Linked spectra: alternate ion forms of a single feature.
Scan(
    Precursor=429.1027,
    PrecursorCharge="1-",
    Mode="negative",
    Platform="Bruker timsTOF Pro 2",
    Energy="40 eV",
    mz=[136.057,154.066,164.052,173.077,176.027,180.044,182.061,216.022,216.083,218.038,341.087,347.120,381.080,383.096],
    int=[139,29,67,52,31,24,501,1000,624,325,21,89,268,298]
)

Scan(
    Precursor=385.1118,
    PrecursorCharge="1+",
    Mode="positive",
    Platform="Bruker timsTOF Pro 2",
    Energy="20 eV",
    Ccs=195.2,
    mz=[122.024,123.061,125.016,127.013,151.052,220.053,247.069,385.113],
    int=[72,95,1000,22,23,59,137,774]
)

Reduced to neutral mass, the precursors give 384.1045 from 429.1027 as [M+HCOO]-; 384.1045 from 385.1118 as [M+H]+.
{"formula": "C21H18ClFN2O2", "fragments": "from the [M+HCOO]- precursor, 383.096 C21H17ClFN2O2-; 218.038 C12H9ClNO-; 216.022 C12H7ClNO-; 182.061 C12H8NO-; 136.057 C8H7FN-", "smiles": "Cc1cc(CNC(=O)c2ccc(=O)n(Cc3ccccc3Cl)c2)ccc1F"}
